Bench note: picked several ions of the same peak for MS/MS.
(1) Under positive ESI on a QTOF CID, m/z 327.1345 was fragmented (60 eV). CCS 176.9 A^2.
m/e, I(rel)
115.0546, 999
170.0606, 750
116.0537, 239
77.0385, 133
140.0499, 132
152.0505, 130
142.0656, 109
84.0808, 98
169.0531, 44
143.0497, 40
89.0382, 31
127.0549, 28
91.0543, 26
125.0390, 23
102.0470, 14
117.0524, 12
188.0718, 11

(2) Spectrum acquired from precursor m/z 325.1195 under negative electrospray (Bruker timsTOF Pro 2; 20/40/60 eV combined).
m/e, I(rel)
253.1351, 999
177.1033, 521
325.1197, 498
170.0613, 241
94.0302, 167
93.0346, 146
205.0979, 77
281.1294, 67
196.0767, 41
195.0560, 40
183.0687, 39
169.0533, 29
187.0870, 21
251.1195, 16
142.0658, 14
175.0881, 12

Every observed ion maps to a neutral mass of 326.1272 from 327.1345 as [M+H]+, 326.1268 from 325.1195 as [M-H]-.
FORMULA	C18H18N2O4
FRAGMENTS	from the [M+H]+ precursor, 170.0606 C11H8NO+, 152.0505 C11H6N+, 142.0656 C10H8N+, 140.0499 C10H6N+, 77.0385 C6H5+
SMILES	O=C(O)C1CCCCN1C(=O)c1cc(Oc2ccccc2)ccn1
